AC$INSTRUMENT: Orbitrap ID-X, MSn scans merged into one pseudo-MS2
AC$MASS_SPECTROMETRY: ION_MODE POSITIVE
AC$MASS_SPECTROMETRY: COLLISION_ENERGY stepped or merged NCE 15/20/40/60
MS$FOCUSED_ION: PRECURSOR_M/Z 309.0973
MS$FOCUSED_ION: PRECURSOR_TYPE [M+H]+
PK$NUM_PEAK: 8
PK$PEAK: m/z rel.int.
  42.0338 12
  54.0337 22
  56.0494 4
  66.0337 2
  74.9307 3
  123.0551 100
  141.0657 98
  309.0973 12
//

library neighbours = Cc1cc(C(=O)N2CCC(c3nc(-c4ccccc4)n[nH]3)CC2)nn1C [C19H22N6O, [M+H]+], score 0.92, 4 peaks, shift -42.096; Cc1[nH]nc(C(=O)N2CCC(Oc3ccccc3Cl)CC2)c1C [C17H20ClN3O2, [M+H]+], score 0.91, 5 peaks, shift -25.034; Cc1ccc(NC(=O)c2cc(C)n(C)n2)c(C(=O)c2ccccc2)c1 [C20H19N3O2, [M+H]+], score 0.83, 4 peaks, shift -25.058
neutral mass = 308.0896
formula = C11H12F4N4O2
fragments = 123.0551 C6H7N2O+; 54.0337 C3H4N+; 42.0338 C2H4N+
smiles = Cc1cc(C(=O)N2N=C(C(F)F)CC2(O)C(F)F)nn1C
